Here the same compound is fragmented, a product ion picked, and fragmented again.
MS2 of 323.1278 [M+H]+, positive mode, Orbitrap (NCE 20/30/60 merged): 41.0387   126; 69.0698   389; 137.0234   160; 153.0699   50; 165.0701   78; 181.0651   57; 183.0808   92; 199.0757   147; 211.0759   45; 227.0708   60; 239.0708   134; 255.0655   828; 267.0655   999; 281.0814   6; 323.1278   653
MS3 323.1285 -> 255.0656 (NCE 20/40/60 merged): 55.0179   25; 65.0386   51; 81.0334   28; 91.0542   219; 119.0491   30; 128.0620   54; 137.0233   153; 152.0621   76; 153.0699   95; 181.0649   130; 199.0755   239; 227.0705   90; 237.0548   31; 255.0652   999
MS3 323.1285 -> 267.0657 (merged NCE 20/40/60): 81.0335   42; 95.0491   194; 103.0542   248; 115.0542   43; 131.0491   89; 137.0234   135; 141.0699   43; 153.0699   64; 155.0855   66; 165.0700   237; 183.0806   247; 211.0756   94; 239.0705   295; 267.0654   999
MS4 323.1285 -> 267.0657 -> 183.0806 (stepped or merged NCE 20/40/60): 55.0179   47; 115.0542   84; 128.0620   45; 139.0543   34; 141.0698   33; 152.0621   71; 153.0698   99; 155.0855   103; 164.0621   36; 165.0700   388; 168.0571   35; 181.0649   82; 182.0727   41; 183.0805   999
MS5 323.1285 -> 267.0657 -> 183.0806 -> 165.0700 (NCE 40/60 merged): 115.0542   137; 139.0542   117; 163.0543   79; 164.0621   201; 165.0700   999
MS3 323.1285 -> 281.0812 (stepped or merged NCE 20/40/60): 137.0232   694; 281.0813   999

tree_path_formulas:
C20H19O4+ -(C5H8)-> C15H11O4+
C20H19O4+ -(C4H8)-> C16H11O4+
C20H19O4+ -(C3H6)-> C17H13O4+
- What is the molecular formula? C20H18O4
- Name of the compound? Neobavaisoflavone
- Connectivity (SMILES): c1(CC=C(C)C)cc(-c2coc3cc(O)ccc3c2=O)ccc1O
- What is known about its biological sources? Cullen corylifolium, Erythrina sigmoidea, among others
